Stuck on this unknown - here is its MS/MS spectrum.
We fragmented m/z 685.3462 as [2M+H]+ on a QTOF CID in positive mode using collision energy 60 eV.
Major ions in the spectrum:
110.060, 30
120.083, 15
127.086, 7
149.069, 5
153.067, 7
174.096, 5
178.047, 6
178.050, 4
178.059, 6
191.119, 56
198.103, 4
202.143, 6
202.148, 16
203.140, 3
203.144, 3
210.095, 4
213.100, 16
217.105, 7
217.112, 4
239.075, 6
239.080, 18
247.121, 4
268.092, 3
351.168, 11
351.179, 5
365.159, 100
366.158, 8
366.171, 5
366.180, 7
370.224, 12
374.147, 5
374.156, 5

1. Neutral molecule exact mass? 342.1692
2. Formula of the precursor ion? C36H45N8O6+
3. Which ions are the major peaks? 198.103 C12H12N3+, 191.119 C11H15N2O+, 178.059 C8H8N3O2+, 153.067 C7H9N2O2+, 127.086 C6H11N2O+, 120.083 C8H10N+, 110.060 C6H8NO+
4. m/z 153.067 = C7H9N2O2+
5. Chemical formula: C18H22N4O3
6. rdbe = 10
7. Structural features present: lactam, urea, benzene ring
8. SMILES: Cc1ccc(N2CCC(NC(=O)NCc3nc(C)c(C)o3)C2=O)cc1
9. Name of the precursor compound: 3-[(4,5-dimethyl-1,3-oxazol-2-yl)methyl]-1-[1-(4-methylphenyl)-2-oxopyrrolidin-3-yl]urea
